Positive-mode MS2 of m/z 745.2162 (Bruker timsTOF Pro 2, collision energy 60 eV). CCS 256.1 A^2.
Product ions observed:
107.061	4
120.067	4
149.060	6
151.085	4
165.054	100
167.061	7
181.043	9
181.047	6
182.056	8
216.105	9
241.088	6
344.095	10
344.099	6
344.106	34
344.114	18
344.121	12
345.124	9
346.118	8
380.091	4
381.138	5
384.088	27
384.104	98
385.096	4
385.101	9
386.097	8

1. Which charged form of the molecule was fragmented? [2M+Na]+
2. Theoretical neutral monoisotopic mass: 361.1126
3. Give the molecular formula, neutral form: C19H17F2NO4
4. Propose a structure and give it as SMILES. COc1ccc(CNC(=O)C2CC2c2ccc(F)c(F)c2)cc1C(=O)O
